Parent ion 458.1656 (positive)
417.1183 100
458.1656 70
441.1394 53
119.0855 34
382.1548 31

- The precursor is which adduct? [M+H]+
- Which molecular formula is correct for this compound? C25H23N5O2S
- Formula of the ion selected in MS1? C25H24N5O2S+
- Label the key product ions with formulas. 441.1394 C25H21N4O2S+, 382.1548 C24H20N3O2+
- Class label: N-alkylindoles
- Functional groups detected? imide; thioether; benzene ring; indole
- Assigned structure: Cn1cc(C2=C(c3cn(CCCSC(=N)N)c4ccccc34)C(=O)NC2=O)c2ccccc21
- Name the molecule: bisindolylmaleimide IX
- MS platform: Orbitrap ID-X
- Which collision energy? 20% (normalized)
